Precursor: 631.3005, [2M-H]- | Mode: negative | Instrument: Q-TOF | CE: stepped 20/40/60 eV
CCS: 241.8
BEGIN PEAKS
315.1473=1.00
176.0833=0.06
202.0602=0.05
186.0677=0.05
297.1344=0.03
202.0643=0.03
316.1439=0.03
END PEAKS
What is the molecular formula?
C16H20N4O3
Which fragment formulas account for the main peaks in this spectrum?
315.1473 C16H19N4O3-, 186.0677 C10H8N3O-, 176.0833 C9H10N3O-
Molecular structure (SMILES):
Cc1nc2cc(=O)[nH]n2c(C)c1CC(=O)N1CCC2CC2(O)C1
